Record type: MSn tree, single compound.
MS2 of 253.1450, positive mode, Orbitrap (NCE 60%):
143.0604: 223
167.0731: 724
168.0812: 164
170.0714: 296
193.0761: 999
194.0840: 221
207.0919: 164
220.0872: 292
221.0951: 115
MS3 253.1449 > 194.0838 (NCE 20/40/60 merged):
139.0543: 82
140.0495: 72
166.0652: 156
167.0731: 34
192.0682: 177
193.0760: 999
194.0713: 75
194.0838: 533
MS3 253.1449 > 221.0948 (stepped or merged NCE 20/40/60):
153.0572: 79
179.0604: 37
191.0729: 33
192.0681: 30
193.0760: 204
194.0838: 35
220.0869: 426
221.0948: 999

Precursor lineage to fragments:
C15H17N4+ -(C2H7N2)-> C13H10N2+
C15H17N4+ -(CH6N)-> C14H11N3+
Ion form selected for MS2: [M+H]+. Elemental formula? C15H16N4. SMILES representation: CC1CCN(c2cccc(-n3cccn3)c2C#N)C1.
